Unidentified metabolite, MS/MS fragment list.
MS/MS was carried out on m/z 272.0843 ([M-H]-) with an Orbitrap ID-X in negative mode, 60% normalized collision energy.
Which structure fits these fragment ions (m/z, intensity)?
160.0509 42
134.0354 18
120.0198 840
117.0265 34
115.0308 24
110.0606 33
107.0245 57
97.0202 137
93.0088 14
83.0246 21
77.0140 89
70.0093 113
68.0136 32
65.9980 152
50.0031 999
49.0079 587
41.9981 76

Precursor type [M-H]-; M(neutral) = 272.0843 + 1.0073 = 273.0916 Da.
Formula: C11H13F2N3O3, -3.4 ppm, RDBE 6 (one of 13 candidates at 5 ppm).
Explaining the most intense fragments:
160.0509 C8H6N3O-, loss of C3H6F2O2
120.0198 C5H2N3O-, loss of C6H10F2O2
107.0245 C5H3N2O-, loss of C6H9F2NO2
97.0202 C4H2FN2-, loss of C7H10FNO3
77.0140 C4HN2-, loss of C7H11F2NO3
65.9980 C3NO-, loss of C8H12F2N2O2
50.0031 C3N-, loss of C8H12F2N2O3
49.0079 C4H-, loss of C7H11F2N3O3
41.9981 CNO-, loss of C10H12F2N2O2; cyanate
Solution: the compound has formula C11H13F2N3O3 and SMILES O=C(O)C1CCCN(C(=O)c2cnn(C(F)F)c2)C1.
